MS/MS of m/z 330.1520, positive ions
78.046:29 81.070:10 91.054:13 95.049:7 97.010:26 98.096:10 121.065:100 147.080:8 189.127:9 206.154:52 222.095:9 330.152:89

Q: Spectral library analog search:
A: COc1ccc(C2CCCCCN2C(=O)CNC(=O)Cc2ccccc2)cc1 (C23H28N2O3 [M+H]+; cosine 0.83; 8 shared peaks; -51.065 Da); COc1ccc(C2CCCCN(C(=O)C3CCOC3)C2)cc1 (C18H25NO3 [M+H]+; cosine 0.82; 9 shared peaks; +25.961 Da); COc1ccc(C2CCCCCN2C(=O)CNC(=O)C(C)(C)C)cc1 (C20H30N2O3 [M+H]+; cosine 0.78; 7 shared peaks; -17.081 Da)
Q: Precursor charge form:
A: [M+H]+
Q: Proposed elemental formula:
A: C19H23NO2S
Q: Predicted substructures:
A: amide; methoxy; benzene ring; thiophene
Q: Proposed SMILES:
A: COc1ccc(C2CCCCN(C(=O)Cc3ccsc3)C2)cc1
Q: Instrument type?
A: Orbitrap ID-X, MSn scans merged into one pseudo-MS2
Q: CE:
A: stepped or merged NCE 20/30/40/60
